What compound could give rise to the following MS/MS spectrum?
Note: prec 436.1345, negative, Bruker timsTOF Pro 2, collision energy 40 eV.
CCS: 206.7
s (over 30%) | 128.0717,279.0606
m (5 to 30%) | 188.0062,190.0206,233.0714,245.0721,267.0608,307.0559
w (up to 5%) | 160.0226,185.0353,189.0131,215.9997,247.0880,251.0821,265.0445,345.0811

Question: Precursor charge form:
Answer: [M-H]-
Question: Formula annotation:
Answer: C23H23N3O4S
Question: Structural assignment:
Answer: O=C(O)C1CCN(C(=O)CSc2nc3ccccc3c(=O)n2Cc2ccccc2)CC1
